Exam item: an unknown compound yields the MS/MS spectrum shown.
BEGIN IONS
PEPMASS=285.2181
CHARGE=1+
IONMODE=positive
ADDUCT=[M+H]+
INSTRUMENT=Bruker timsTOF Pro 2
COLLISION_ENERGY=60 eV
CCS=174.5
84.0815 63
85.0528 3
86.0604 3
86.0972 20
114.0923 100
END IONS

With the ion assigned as [M+H]+, the free molecule has mass 285.2181 - 1.0073 = 284.2108.
5 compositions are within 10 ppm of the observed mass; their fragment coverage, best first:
C15H28N2O3 +2.9 ppm, 100%
C13H25FN6 -5.8 ppm, 47%
C8H25FN8O2 +8.4 ppm, 11%
Unlike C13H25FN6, C15H28N2O3 can explain m/z 114.0923, namely as C6H12NO+.
With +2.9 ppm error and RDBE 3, C15H28N2O3 fits the fragments better than the alternatives.
Fragments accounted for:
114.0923 C6H12NO+, loss of C9H17NO2
86.0972 C5H12N+, loss of C10H17NO3
86.0604 C4H8NO+, loss of C11H21NO2
85.0528 C4H7NO+, loss of C11H22NO2
84.0815 C5H10N+, loss of C10H19NO3
Which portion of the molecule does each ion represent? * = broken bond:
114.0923 *C1COCCN1CC
85.0528 *C1COCCN1*
Compound: CCN1CCOCC1C(=O)NCC1CC(C)OC(C)C1; Formula: C15H28N2O3
